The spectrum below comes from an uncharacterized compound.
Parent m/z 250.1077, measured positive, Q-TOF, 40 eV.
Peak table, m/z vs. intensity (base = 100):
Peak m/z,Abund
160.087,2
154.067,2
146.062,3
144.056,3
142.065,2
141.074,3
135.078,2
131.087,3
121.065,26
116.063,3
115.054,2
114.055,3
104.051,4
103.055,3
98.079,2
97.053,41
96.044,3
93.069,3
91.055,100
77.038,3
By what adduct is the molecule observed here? [M+H]+
Exact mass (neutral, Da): 249.1001
What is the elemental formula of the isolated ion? C13H16NO4+
Which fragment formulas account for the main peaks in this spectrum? 121.065 C8H9O+, 114.055 C5H8NO2+, 104.051 C7H6N+, 97.053 C5H7NO+, 93.069 C7H9+, 91.055 C7H7+
Annotate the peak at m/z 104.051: C7H6N+
Seeing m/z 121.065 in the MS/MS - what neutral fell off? C5H7NO3
Which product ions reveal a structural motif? 77.038 = phenyl
Give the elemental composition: C13H15NO4
Number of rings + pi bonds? 7
Detected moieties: carboxylic acid; amide; benzene ring
Elucidated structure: Cc1ccccc1OCC(=O)NC1(C(=O)O)CC1
